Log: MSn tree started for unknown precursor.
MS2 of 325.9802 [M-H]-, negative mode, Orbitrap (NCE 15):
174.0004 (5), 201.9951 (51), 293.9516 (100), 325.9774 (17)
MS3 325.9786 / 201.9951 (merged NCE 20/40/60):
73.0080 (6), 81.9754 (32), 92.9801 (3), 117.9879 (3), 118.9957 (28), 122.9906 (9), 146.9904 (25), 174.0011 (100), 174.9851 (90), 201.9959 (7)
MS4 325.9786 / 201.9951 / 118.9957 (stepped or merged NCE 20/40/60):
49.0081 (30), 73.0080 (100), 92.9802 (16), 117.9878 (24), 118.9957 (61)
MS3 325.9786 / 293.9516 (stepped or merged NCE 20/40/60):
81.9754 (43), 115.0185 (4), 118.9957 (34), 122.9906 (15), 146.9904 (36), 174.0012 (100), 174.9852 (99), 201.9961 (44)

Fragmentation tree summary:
C12H8NO6S2-, minus CH4O gives C11H4NO5S2-
{"formula": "C12H9NO6S2", "smiles": "COC(=O)C1=C(O)c2sc(-c3ccco3)cc2S(=O)(=O)N1"}
